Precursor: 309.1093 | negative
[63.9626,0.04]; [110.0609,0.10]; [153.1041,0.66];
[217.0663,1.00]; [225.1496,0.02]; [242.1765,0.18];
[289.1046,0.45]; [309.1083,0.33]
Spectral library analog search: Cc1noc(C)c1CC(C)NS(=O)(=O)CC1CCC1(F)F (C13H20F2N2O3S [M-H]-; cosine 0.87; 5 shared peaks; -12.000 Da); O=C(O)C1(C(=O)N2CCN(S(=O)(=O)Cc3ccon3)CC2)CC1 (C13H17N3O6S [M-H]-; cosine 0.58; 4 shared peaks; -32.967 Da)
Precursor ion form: [M-H]-
Write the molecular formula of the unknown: C12H20F2N2O3S
What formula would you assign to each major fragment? 289.1046 C12H18FN2O3S-; 217.0663 C8H13N2O3S-; 110.0609 C6H8NO-; 63.9626 O2S-
What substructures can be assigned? sulfonamide
SMILES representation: C(c1c(C)noc1C)C(C)NS(=O)(=O)CCC(C)(F)F
Instrument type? Bruker timsTOF Pro 2
Collision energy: stepped 20/40/60 eV
Collision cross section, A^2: 174.8
